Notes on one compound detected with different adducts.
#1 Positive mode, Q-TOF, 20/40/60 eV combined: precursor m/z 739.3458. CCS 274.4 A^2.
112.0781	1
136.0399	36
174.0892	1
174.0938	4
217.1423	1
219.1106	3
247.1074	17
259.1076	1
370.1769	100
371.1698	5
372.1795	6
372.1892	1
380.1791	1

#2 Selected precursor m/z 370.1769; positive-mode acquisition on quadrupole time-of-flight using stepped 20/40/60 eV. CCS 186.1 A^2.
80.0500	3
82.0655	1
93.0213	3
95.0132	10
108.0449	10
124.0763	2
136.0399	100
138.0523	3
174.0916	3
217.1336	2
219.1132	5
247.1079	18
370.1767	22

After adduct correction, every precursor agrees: 369.1693 from 739.3458 as [2M+H]+; 369.1696 from 370.1769 as [M+H]+.
- What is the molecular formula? C20H23N3O4
- Which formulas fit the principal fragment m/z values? from the [M+H]+ precursor, 247.1079 C13H15N2O3+; 219.1132 C12H15N2O2+; 136.0399 C7H6NO2+; 108.0449 C6H6NO+
- Any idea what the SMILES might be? COc1ccc(C(=O)N2CCC(C(=O)Nc3ccccc3OC)CC2)cn1
